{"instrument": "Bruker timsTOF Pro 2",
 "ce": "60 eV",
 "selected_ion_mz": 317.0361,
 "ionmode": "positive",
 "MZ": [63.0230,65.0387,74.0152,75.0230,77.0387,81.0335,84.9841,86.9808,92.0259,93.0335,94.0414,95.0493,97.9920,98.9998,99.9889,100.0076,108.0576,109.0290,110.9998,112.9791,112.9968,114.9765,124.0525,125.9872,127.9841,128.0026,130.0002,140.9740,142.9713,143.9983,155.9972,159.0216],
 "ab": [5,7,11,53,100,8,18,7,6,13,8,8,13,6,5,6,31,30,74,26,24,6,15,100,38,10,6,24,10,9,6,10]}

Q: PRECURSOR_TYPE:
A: [M+H]+
Q: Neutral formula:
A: C12H13ClN2O4S
Q: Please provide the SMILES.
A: COc1cc(S(=O)(=O)n2ccc(C)n2)c(OC)cc1Cl
Q: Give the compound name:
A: 1-(4-chloro-2,5-dimethoxybenzenesulfonyl)-3-methyl-1H-pyrazole
